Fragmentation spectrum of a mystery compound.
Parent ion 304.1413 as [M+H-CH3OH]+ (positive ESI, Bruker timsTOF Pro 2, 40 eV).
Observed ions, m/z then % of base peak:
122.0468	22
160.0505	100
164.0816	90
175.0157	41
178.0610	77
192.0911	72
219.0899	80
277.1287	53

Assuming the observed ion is [M+H-CH3OH]+, M is 304.1413 + 31.0189 = 335.1602 Da.
Formula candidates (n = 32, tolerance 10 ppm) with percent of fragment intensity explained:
C15H21N5O4 +2.6 ppm, 100%
C13H18FN9O -4.8 ppm, 78%
C10H22ClN9O2 +5.2 ppm, 74%
m/z 178.0610 fits C8H8N3O2+ from C15H21N5O4 but has no sub-formula in C13H18FN9O.
Assigned: C15H21N5O4; ppm error +2.6; rings + double bonds 8.
How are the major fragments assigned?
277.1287 C13H17N4O3+, loss of hydrogen cyanide (CHN)
178.0610 C8H8N3O2+, loss of C6H10N2O
175.0157 C8H3N2O3+, loss of C6H15N3
164.0816 C8H10N3O+, loss of C6H8N2O2
160.0505 C8H6N3O+, loss of C6H12N2O2
Substructures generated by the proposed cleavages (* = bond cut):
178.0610 *C(*)NC(=O)c1cn(C)nc1COC
Taken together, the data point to n1c(COC)c(C(=O)NC2COCC2Oc2cnn(C)c2)cn1C (C15H21N5O4).
